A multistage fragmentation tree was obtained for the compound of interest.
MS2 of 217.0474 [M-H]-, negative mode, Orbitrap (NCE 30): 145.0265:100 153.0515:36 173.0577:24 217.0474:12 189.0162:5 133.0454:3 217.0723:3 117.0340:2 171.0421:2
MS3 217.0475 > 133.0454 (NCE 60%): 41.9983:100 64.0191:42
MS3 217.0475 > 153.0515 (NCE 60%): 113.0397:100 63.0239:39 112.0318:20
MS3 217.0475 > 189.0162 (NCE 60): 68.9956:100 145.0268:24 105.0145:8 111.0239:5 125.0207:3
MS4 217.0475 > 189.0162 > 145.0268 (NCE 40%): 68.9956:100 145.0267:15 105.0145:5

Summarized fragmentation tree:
C10H8F3O2- -(CH2F2O2)-> C9H6F-
C10H8F3O2- -(CHFO2)-> C9H7F2-
C10H8F3O2- -(C2H4)-> C8H4F3O2- -(CO2)-> C7H4F3-
Question: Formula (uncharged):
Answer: C10H9F3O2
Question: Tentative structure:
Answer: O=C(O)CCc1ccc(C(F)(F)F)cc1
